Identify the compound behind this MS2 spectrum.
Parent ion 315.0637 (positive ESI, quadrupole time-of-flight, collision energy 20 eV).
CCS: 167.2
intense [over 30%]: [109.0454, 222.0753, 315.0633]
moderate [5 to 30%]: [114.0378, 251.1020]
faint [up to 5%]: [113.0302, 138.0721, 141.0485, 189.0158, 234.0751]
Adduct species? [M+H]+. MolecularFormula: C13H15FN2O2S2. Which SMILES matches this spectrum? Cc1cnc(CCNS(=O)(=O)Cc2cccc(F)c2)s1.
